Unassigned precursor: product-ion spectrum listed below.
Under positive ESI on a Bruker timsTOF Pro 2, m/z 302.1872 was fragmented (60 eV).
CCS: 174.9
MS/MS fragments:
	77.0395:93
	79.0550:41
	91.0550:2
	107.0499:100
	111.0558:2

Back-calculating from [M+H]+, 302.1872 - 1.0073 yields a neutral mass of 301.1799 Da.
Mass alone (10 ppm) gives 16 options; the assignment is C17H23N3O2, error +3.0 ppm, RDBE 8.
With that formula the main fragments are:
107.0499 C7H7O+, loss of C10H17N3O
79.0550 C6H7+, loss of C11H17N3O2
77.0395 C6H5+, loss of C11H19N3O2; phenyl
Putative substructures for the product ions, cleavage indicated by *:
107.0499 *Cc1ccccc1O*
79.0550 *c1ccccc1*
77.0395 *c1ccccc1*
The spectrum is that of N-{[2-(cyclopentyloxy)phenyl]methyl}-5-propyl-1,3,4-oxadiazol-2-amine, C17H23N3O2, SMILES c1(CNc2nnc(CCC)o2)ccccc1OC1CCCC1.
